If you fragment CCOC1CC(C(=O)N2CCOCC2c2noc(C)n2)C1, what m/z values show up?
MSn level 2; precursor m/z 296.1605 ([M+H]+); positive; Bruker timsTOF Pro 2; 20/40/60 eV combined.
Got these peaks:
- +++ (> 30 %): 86.060 99.045 170.093 250.119 296.161
- ++ (5–30 %): 81.034 127.077 208.108
